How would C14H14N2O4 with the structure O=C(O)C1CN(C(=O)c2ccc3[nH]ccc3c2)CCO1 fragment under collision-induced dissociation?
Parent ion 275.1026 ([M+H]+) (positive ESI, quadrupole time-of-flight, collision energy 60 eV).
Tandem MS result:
mid-size peaks (5–30 %): 89.040 144.045 [C9H6NO+]
big peaks (> 30 %): 116.050 [C8H6N+]
